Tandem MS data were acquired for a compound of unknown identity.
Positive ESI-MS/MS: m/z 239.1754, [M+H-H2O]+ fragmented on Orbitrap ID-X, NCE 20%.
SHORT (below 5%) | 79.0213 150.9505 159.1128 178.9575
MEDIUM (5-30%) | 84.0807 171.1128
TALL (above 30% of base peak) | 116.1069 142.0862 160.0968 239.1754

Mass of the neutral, [M+H-H2O]+ basis: 239.1754 + 17.0033 = 256.1787 Da
Note: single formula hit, C13H24N2O3, err 0.0 ppm, RDBE 3 (window 5 ppm).
My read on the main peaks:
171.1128 C8H15N2O2+, loss of C5H8
159.1128 C7H15N2O2+, loss of C6H8
142.0862 C7H12NO2+, loss of C6H11N
116.1069 C6H14NO+, loss of C7H9NO
84.0807 C5H10N+, loss of C8H13NO2; tetrahydropyridinium (piperidine type)
Cleavage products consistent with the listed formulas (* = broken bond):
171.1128 *CNC(=O)N1CCCC(OC)C1
159.1128 *NC(=O)N1CCCC(OC)C1
84.0807 *C1CCCN(*)C1
Which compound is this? N-[2-(1-hydroxycyclobutyl)ethyl]-3-methoxypiperidine-1-carboxamide, C13H24N2O3, SMILES COC1CCCN(C(=O)NCCC2(O)CCC2)C1.
